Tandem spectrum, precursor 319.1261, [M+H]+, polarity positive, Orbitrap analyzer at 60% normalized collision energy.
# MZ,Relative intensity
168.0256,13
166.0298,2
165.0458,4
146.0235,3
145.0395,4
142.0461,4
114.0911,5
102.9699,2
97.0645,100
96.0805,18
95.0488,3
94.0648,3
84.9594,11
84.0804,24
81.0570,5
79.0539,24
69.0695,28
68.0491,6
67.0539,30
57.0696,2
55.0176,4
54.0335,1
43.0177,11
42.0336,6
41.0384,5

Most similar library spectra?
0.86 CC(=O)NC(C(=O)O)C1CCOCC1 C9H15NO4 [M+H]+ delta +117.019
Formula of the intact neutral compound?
C14H17F3N2O3
Product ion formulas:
97.0645 C6H9O+; 84.0804 C5H10N+; 79.0539 C6H7+; 69.0695 C5H9+; 67.0539 C5H7+
Which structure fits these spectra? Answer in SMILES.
O=C(NCC1(O)CCOCC1)Nc1ccccc1C(F)(F)F
